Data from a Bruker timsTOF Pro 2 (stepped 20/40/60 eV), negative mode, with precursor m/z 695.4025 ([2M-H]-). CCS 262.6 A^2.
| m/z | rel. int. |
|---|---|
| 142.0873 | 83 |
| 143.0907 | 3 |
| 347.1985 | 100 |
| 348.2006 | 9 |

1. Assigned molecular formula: C19H28N2O4
2. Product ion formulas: 347.1985 C19H27N2O4-, 142.0873 C7H12NO2-
3. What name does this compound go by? 5-methyl-1-({2-[4-(propan-2-yloxy)phenyl]ethyl}carbamoyl)piperidine-3-carboxylic acid
4. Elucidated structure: CC1CC(C(=O)O)CN(C(=O)NCCc2ccc(OC(C)C)cc2)C1
